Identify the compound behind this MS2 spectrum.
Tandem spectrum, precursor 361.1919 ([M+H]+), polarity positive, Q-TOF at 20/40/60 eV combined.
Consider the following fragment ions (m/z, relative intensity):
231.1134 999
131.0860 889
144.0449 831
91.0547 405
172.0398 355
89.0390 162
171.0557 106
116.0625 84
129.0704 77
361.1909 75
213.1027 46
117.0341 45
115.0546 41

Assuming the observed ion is [M+H]+, M is 361.1919 - 1.0073 = 360.1846 Da.
Got 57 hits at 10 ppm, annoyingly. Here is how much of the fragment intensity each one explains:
C20H25FN2O3 -0.8 ppm, 100%
C23H24N2O2 +2.3 ppm, 100%
C18H25ClN6 +4.7 ppm, 91%
C20H28N2O2S -7.0 ppm, 100%
Candidate C23H24N2O2 preferred (+2.3 ppm, RDBE 13); candidates such as C20H25FN2O3 achieve the same coverage only with more heteroatom kinds.
Fragment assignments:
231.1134 C13H15N2O2+, loss of C10H10
172.0398 C10H6NO2+, loss of C13H19N
144.0449 C9H6NO+, loss of C14H19NO
131.0860 C10H11+, loss of C13H14N2O2
91.0547 C7H7+, loss of C16H18N2O2; benzyl/tropylium
Proposed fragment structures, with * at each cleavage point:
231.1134 *N(CCC)C(=O)c1cc2ccccc2c(=O)[nH]1
172.0398 *C(=O)c1cc2ccccc2c(=O)[nH]1
144.0449 *c1cc2ccccc2c(=O)[nH]1
131.0860 *C1CCc2ccccc2C1
The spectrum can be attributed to 1-oxo-N-propyl-N-(1,2,3,4-tetrahydronaphthalen-2-yl)-1,2-dihydroisoquinoline-3-carboxamide, C23H24N2O2, CCCN(C(=O)c1cc2ccccc2c(=O)[nH]1)C1CCc2ccccc2C1.
